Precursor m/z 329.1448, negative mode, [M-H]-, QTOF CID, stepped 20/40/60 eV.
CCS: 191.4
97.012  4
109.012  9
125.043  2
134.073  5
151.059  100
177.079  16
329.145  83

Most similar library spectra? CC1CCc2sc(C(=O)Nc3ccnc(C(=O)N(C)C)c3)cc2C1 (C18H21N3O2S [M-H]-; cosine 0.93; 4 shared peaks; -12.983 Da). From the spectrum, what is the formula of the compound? C17H22N4OS. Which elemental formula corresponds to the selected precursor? C17H21N4OS-. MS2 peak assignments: 177.079 C8H9N4O-; 151.059 C9H11S-; 134.073 C7H8N3-; 109.012 C6H5S-; 97.012 C5H5S-. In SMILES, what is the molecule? Cc1nnc2n1CC(NC(=O)c1cc3c(s1)CCC(C)C3)CC2.
